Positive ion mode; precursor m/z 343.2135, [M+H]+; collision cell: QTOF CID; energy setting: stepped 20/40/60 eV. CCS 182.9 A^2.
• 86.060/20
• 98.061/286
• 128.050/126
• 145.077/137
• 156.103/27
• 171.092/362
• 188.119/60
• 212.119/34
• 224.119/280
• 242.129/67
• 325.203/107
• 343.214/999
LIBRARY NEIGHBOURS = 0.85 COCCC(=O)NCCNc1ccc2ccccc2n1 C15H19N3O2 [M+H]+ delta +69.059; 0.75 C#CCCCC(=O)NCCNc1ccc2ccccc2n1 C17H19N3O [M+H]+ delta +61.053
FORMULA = C19H26N4O2
FRAGMENTS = 224.119 C14H14N3+, 171.092 C11H11N2+, 145.077 C9H9N2+, 128.050 C9H6N+, 98.061 C5H8NO+
NAME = 2,2-dimethyl-N-[2-({2-[(quinolin-2-yl)amino]ethyl}carbamoyl)ethyl]propanamide
SMILES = CC(C)(C)C(=O)NCCC(=O)NCCNc1ccc2ccccc2n1
